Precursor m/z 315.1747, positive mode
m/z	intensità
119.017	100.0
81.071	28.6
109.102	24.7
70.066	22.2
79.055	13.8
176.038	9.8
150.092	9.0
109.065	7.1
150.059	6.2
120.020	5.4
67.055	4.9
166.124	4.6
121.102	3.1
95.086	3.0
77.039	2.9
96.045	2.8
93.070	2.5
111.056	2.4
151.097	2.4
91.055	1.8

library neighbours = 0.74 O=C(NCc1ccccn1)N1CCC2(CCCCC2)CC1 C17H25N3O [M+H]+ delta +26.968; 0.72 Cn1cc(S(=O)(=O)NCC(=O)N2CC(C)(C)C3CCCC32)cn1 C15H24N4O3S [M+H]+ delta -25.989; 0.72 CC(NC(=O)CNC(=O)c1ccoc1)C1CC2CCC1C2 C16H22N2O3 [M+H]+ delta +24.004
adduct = [M+H]+
candidate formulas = C8H26N8OS2 (+1.0 ppm), C15H26N2O3S (+3.2 ppm), C13H28FO5P (+5.0 ppm), C16H27O4P (+8.7 ppm); 32 CHNOPSFCl formulas within 10 ppm
formula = C15H26N2O3S
fragments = 119.017 C4H7O2S+; 109.102 C8H13+; 81.071 C6H9+
smiles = CN(C(=O)NCC(C)(C)C1=CCCC1)C1CCS(=O)(=O)C1
instrument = Bruker timsTOF Pro 2
collision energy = 60 eV
ccs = 172.4
